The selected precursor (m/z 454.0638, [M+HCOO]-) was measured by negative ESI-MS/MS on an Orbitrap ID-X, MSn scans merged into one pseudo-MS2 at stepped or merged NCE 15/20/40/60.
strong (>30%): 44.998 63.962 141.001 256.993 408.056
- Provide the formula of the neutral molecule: C18H19NO6S2
- Annotated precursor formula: C19H20NO8S2-
- MS2 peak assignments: 63.962 O2S-, 44.998 CHO2-
- Enter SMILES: C1C(NCc2ccc3c(c2)OCO3)C(S(=O)(=O)c2ccccc2)CS1(=O)=O
